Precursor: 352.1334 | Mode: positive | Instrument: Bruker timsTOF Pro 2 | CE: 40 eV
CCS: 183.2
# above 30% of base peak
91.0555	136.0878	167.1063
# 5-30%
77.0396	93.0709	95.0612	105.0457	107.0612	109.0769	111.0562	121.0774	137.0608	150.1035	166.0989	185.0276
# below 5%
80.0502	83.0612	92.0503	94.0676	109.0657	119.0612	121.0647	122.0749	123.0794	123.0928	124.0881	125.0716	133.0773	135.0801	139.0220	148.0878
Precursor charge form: [M+H]+. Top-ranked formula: C16H21N3O4S. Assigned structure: COc1ccc(C)cc1S(=O)(=O)N1CCOC(c2cnn(C)c2)C1. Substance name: 4-(2-methoxy-5-methylbenzenesulfonyl)-2-(1-methyl-1H-pyrazol-4-yl)morpholine.
